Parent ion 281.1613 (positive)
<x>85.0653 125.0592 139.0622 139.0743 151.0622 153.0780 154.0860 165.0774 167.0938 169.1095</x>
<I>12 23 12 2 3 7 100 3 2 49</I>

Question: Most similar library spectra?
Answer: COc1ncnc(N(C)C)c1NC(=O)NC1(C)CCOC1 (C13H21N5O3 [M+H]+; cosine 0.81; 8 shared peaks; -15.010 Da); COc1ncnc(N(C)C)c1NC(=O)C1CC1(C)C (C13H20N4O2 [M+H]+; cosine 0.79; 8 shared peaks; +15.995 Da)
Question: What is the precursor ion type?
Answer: [M+H]+
Question: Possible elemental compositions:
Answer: C13H20N4O3 (+1.7 ppm), C11H22F2N4S (+2.5 ppm), C8H21ClN8O (+4.8 ppm), C12H25ClN2O3 (-4.8 ppm), C12H24O7 (+6.5 ppm); 11 CHNOPSFCl formulas within 10 ppm
Question: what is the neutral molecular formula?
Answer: C13H20N4O3
Question: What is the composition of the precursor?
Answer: C13H21N4O3+
Question: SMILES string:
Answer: COc1ncnc(N(C)C)c1NC(=O)C1CCOCC1
Question: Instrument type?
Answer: Bruker timsTOF Pro 2
Question: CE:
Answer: 40 eV
Question: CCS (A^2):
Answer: 165.9
